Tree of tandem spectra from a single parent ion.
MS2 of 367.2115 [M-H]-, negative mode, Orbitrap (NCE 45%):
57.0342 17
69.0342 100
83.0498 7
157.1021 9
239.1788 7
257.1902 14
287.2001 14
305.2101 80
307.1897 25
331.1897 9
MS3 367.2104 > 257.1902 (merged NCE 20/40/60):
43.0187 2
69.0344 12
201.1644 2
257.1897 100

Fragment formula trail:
C20H31O6- -(C2H6O5)-> C18H25O-
Molecular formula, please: C20H32O6. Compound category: Diterpenoids. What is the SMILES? C=C1CCC2C(C)(CO)C(O)CCC2(C)C1CC=C(C(=O)O)C(O)CO.
